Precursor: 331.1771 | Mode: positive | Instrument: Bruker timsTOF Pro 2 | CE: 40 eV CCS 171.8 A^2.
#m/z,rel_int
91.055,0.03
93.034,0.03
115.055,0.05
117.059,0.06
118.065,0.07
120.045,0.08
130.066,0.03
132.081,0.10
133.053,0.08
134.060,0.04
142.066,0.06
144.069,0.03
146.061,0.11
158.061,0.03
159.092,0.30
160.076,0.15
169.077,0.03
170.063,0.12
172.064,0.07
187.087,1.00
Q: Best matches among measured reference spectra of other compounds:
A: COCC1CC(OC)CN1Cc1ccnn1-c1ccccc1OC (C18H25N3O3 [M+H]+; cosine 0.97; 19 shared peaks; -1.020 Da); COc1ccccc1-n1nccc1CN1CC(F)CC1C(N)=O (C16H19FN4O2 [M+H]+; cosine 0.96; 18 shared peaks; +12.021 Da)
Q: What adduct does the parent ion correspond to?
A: [M+H]+
Q: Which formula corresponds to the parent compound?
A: C17H22N4O3
Q: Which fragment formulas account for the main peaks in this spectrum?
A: 187.087 C11H11N2O+; 172.064 C10H8N2O+; 159.092 C10H11N2+; 144.069 C9H8N2+; 142.066 C10H8N+; 133.053 C6H5N4+; 120.045 C7H6NO+; 91.055 C7H7+
Q: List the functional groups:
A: amide; methoxy; tertiary amine; benzene ring; pyrrolidine; pyrazole
Q: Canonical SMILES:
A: COc1ccccc1-n1nccc1CN1CC(OC)CC1C(N)=O
Q: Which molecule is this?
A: (2S,4S)-4-methoxy-1-{[1-(2-methoxyphenyl)-1H-pyrazol-5-yl]methyl}pyrrolidine-2-carboxamide
